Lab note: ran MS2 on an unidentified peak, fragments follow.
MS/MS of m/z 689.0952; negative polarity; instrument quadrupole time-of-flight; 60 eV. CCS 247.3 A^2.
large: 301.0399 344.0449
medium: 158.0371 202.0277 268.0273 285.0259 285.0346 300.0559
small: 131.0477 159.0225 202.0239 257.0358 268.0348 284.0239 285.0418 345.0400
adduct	[2M-H]-
fragments	344.0449 C16H11ClN3O4-, 158.0371 C7H9ClNO-
formula	C16H12ClN3O4
name	4-chloro-2-methoxy-N-[3-(5-oxo-4,5-dihydro-1,2,4-oxadiazol-3-yl)phenyl]benzamide
smiles	c1(C(=O)Nc2cccc(-c3noc(=O)[nH]3)c2)ccc(Cl)cc1OC
